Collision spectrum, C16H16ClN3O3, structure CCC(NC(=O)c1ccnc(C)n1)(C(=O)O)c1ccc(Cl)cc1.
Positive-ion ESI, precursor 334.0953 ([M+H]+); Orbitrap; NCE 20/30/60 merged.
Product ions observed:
57.0333:280[C3H5O+] 93.0444:287[C5H5N2+] 113.0149:384[C6H6Cl+] 125.0150:256[C7H6Cl+] 138.0660:516[C6H8N3O+] 141.0100:999[C7H6ClO+] 168.0575:250[C9H11ClN+] 169.0415:371[C9H10ClO+]
